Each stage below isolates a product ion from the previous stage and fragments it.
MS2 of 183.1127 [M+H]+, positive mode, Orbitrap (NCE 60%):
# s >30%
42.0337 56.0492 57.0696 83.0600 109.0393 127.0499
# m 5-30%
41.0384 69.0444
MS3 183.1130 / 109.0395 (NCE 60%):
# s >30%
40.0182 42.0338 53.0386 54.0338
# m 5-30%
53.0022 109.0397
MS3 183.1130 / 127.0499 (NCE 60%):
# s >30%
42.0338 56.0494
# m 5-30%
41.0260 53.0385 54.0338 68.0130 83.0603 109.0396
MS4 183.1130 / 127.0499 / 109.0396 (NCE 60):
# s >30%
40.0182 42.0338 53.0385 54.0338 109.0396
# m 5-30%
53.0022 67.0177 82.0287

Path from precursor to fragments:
C9H15N2O2+, minus C4H10O gives C5H5N2O+
C9H15N2O2+, minus C4H8 gives C5H7N2O2+, minus H2O gives C5H5N2O+
formula	C9H14N2O2
smiles	Cc1nn(C(C)(C)C)cc1C(=O)O
